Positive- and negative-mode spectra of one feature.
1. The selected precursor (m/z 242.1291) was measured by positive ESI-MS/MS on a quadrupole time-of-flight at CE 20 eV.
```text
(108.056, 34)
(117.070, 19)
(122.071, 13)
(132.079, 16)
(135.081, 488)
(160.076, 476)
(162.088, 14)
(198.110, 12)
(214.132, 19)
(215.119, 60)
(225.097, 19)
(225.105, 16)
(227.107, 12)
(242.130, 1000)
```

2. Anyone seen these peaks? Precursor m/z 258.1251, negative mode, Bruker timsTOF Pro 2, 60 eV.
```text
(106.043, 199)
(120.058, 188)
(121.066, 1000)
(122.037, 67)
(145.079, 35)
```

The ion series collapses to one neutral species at 259.1324 from 242.1291 as [M+H-H2O]+; 259.1324 from 258.1251 as [M-H]-.
1. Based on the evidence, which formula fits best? C14H17N3O2
2. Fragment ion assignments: from the [M-H]- precursor, 122.037 C5H4N3O-, 121.066 C8H9O-, 120.058 C6H6N3-, 106.043 C5H4N3-
3. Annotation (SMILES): Cc1cc(C)cc(OCC(=O)Nc2cc(C)n[nH]2)c1
